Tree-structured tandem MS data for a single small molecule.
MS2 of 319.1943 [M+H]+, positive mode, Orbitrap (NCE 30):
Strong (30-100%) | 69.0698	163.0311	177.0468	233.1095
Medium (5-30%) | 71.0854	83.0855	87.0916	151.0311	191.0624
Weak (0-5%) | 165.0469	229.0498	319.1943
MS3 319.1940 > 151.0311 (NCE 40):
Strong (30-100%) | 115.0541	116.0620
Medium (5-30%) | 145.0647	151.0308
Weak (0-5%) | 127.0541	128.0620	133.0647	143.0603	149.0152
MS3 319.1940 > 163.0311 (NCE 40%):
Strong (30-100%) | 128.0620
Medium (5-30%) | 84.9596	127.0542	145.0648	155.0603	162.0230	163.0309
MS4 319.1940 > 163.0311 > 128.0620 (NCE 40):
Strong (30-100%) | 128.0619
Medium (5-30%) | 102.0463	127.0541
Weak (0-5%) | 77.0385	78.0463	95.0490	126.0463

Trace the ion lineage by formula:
C19H28ClN2+ -(C10H20N2)-> C9H8Cl+
C19H28ClN2+ -(C9H20N2)-> C10H8Cl+ -(Cl)-> C10H8+
formula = C19H27ClN2
smiles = CC1(C)CCC(CN2CCNCC2)=C(c2ccc(Cl)cc2)C1
